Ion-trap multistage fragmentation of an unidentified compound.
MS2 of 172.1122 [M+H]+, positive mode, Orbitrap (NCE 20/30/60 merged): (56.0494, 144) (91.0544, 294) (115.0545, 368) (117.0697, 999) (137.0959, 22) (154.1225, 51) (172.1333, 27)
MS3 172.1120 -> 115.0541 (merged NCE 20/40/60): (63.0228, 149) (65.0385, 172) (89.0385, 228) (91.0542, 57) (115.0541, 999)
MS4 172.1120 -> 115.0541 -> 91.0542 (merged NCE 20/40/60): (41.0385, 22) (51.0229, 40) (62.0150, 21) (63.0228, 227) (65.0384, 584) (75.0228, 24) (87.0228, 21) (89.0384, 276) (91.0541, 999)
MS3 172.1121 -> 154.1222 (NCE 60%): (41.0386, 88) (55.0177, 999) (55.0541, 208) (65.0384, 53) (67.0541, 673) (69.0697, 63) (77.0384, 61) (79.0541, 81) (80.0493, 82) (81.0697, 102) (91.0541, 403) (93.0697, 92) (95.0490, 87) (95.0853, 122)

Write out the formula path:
C12H14N+ -(C3H7N)-> C9H7+ -(C2)-> C7H7+
formula	C12H13N
name	rasagiline
smiles	C#CCNC1CCc2ccccc21
